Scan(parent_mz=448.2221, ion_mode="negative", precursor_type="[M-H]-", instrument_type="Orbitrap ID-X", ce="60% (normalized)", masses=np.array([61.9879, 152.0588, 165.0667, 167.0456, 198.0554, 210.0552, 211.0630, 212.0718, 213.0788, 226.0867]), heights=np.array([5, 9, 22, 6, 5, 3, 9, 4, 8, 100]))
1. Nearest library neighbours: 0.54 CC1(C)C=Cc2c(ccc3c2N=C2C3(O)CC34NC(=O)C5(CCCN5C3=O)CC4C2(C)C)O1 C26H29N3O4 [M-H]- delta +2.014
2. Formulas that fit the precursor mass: C17H30F3N9S (-0.7 ppm), C15H37Cl2N7O4 (+2.2 ppm), C23H35ClF3NO2 (-3.3 ppm), C26H31N3O4 (-4.6 ppm); 60 CHNOPSFCl formulas within 5 ppm
3. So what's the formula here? C26H31N3O4
